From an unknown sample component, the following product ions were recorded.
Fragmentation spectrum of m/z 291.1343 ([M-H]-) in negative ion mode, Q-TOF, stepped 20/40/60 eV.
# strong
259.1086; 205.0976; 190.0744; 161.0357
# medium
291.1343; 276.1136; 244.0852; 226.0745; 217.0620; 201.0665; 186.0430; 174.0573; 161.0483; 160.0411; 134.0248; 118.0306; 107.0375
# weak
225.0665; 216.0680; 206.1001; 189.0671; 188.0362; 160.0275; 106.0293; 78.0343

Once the [M-H]- adduct is accounted for, M = 291.1343 + 1.0073 = 292.1416 Da.
Filtering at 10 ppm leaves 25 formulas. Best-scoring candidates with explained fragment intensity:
C9H21N6O3P +1.0 ppm, 80%
C15H20N2O4 -2.5 ppm, 88%
C8H17FN8O3 +2.8 ppm, 78%
Fragment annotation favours C15H20N2O4, with a -2.5 ppm error and RDBE of 7.
Interpretation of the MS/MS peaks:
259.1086 C14H15N2O3-, loss of methanol (CH4O)
244.0852 C13H12N2O3-, loss of C2H7O
226.0745 C13H10N2O2-, loss of C2H9O2
205.0976 C11H13N2O2-, loss of C4H6O2
190.0744 C10H10N2O2-, loss of C5H9O2
161.0357 C8H5N2O2-, loss of C7H14O2
118.0306 C7H4NO-, loss of C8H15NO3
The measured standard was N-cyclopropyl-5-methoxy-2-(3-methoxypropanamido)benzamide (C15H20N2O4), SMILES COCCC(=O)Nc1ccc(OC)cc1C(=O)NC1CC1.
